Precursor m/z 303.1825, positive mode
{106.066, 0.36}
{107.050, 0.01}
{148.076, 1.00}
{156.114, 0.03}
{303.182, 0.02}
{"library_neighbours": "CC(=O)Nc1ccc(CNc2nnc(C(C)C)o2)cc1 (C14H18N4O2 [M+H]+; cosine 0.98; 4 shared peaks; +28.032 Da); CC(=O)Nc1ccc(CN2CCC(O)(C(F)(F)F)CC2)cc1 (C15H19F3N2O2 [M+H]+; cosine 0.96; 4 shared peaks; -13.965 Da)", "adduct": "[M+H]+", "formula": "C16H22N4O2", "precursor_ion": "C16H23N4O2+", "smiles": "CC(=O)Nc1ccc(CNc2nnc(CC(C)(C)C)o2)cc1", "instrument": "Bruker timsTOF Pro 2", "collision_energy": "20 eV", "ccs": "178.3"}
